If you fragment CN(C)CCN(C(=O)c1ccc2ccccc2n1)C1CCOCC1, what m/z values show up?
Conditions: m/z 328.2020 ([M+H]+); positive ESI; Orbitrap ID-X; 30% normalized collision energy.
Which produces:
Ion m/z,Abund
283.144,100
199.087,58
72.081,7
